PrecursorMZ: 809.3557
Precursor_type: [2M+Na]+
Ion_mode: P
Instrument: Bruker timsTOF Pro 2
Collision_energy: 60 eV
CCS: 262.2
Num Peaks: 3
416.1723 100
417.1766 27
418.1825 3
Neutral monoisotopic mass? 393.1835. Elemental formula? C18H27N5O3S.
